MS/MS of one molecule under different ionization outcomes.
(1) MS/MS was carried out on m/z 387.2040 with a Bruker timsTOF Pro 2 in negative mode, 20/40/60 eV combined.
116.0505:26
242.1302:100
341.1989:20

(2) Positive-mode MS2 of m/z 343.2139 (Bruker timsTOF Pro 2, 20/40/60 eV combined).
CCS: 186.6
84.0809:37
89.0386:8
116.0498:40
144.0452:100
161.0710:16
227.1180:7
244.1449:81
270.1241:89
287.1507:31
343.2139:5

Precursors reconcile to 342.2058 from 387.2040 as [M+HCOO]-; 342.2066 from 343.2139 as [M+H]+.
Molecular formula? C19H26N4O2
Annotate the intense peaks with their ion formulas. from the [M+H]+ precursor, 270.1241 C15H16N3O2+; 244.1449 C14H18N3O+; 144.0452 C9H6NO+; 116.0498 C8H6N+; 84.0809 C5H10N+
Which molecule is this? N-tert-butyl-4-[3-(cyanomethyl)benzamido]piperidine-1-carboxamide
Resolved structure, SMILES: CC(C)(C)NC(=O)N1CCC(NC(=O)c2cccc(CC#N)c2)CC1
